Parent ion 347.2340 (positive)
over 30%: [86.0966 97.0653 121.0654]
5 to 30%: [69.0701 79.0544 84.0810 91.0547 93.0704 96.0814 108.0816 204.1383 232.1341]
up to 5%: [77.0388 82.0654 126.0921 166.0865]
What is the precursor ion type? [M+H]+
Formula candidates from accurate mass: C13H30N8OS (+1.1 ppm), C20H30N2O3 (+3.1 ppm), C18H32F2N2S (+3.7 ppm), C15H31ClN6O (+5.6 ppm); 19 CHNOPSFCl formulas within 10 ppm
Provide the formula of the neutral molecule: C20H30N2O3
PRECURSOR_FORMULA: C20H31N2O3+
SMILES: C1CC(CNC(=O)COc2ccc(C)cc2)(N2CCCCC2)CCO1
Which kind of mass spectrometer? Bruker timsTOF Pro 2
CE: 40 eV
Collision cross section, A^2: 185.3
